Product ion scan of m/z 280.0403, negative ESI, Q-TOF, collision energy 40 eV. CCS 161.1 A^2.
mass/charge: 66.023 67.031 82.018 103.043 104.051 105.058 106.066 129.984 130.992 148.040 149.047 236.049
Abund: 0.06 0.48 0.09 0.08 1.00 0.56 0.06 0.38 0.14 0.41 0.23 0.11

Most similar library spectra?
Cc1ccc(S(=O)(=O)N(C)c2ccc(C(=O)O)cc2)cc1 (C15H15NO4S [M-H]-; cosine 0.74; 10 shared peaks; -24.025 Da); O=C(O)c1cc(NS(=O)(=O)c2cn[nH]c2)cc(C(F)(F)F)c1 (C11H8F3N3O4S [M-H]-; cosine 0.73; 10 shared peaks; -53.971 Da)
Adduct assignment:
[M-H]-
From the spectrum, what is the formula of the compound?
C11H11N3O4S
Exercise: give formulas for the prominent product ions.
236.049 C10H10N3O2S-; 149.047 C8H7NO2-; 148.040 C8H6NO2-; 130.992 C3H3N2O2S-; 129.984 C3H2N2O2S-; 105.058 C7H7N-; 104.051 C7H6N-; 67.031 C3H3N2-
Canonical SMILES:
Cc1cc(NS(=O)(=O)c2cn[nH]c2)ccc1C(=O)O
